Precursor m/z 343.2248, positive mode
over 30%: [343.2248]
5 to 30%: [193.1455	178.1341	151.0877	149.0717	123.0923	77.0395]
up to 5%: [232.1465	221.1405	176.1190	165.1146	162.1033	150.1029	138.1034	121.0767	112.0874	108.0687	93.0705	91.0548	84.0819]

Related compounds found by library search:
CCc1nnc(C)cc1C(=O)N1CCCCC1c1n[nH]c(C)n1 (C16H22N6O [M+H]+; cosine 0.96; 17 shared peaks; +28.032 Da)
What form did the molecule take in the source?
[M+H]+
Write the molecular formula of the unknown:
C18H26N6O
Which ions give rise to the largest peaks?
193.1455 C10H17N4+, 178.1341 C10H16N3+, 151.0877 C8H11N2O+, 149.0717 C8H9N2O+, 123.0923 C7H11N2+
From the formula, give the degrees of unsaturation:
9
Substructure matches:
amide, piperidine
Structure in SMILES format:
c1c(C)nnc(CC)c1C(=O)N1CCCCC1c1n[nH]c(C(C)C)n1
Instrument:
Bruker timsTOF Pro 2
Which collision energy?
stepped 20/40/60 eV
Collision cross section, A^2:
185.3
